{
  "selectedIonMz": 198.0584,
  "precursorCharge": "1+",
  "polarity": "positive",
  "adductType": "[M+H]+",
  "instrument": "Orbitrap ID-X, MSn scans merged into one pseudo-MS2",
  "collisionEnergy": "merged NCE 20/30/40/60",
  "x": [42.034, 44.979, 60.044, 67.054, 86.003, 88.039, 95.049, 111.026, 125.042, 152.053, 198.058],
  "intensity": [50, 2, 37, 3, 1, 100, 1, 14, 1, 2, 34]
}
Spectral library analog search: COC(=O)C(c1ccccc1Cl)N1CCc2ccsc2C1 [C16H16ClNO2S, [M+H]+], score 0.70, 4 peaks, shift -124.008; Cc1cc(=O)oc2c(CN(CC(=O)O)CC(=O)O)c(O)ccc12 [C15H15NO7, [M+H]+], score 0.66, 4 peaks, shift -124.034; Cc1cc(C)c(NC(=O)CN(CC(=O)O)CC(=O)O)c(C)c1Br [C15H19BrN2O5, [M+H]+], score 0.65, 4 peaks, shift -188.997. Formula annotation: C9H11NO2S. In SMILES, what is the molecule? O=C(O)CN1CCc2sccc2C1.
